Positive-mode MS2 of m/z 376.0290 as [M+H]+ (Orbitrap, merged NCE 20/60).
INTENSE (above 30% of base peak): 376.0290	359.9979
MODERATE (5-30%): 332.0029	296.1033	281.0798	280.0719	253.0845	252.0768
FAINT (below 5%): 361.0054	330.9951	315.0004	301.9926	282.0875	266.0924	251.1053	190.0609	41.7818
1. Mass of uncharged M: 375.0219
2. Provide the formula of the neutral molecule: C16H14BrN3O3
3. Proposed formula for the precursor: C16H15BrN3O3+
4. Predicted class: Organoheterocyclic compounds > Diazanaphthalenes > Benzodiazines
5. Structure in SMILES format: c12cc(OC)c(OC)cc1ncnc2Nc1ccc(O)c(Br)c1
6. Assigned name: WHI-P154
